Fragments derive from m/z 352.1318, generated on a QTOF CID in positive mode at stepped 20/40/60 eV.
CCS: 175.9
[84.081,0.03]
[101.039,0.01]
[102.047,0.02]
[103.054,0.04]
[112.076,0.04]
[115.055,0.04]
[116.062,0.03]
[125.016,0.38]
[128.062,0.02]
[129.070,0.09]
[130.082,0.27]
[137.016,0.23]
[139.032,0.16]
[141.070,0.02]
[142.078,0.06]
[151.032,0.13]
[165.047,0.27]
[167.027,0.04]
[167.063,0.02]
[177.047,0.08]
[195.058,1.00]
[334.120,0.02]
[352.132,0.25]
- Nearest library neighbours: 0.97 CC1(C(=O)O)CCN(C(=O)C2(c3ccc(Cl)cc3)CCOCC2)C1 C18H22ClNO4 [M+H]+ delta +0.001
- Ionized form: [M+H]+
- Computed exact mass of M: 351.1237
- Which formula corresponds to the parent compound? C18H22ClNO4
- What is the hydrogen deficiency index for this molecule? 8
- Which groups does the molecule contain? carboxylic acid, amide, benzene ring, piperidine, aryl chloride
- What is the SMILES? O=C(O)C1CCCN(C(=O)C2(c3ccc(Cl)cc3)CCOCC2)C1
